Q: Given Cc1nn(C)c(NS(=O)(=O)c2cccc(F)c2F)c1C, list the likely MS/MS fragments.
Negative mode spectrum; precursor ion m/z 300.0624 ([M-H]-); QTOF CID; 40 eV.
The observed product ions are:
[63.9618, 38] O2S- / [93.0141, 136] C6H2F- / [109.0096, 35] / [113.0214, 999] C6H3F2- / [124.0883, 188] C6H10N3- / [129.0160, 159] / [155.0613, 43] / [159.0364, 38] / [160.0434, 36] / [174.0603, 28] / [175.0668, 47] / [176.9826, 46] C6H3F2O2S- / [186.0469, 148] / [200.0628, 48] / [201.0707, 101] / [225.0138, 63] / [236.0992, 74] / [250.0090, 139] C10H5FN3O2S- / [265.0331, 50] C11H8FN3O2S- / [300.0616, 68] C12H12F2N3O2S-
Collision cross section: 159.2
